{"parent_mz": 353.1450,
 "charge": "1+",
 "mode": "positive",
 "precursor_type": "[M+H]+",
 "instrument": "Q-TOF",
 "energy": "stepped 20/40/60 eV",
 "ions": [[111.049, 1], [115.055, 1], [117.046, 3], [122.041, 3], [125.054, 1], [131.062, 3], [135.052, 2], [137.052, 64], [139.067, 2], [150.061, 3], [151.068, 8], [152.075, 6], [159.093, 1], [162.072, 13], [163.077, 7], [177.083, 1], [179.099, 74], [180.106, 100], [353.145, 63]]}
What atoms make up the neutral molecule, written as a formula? C16H21FN4O2S. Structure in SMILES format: CC(C)n1cnc(S(=O)(=O)Nc2c(F)cccc2N2CCCC2)c1.
